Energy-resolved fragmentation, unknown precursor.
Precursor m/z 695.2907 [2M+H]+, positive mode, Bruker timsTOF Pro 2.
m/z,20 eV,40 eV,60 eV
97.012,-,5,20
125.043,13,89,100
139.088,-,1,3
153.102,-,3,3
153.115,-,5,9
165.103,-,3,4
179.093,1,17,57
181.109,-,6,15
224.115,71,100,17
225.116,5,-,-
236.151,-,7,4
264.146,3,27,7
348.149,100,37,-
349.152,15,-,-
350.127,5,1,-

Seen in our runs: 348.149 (C16H22N5O2S+) tops the low-energy scan, 125.043 (C7H9S+) tops the high-energy scan.
Fragment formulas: 348.149 C16H22N5O2S+; 264.146 C12H18N5O2+; 224.115 C9H14N5O2+; 181.109 C8H13N4O+; 179.093 C8H11N4O+; 125.043 C7H9S+; 97.012 C5H5S+. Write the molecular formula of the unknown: C16H21N5O2S. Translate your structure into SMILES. CCC(NC(=O)N1CCN(c2cnn(C)c2)C(=O)C1)c1cccs1. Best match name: 4-(1-methyl-1H-pyrazol-4-yl)-3-oxo-N-[1-(thiophen-2-yl)propyl]piperazine-1-carboxamide.
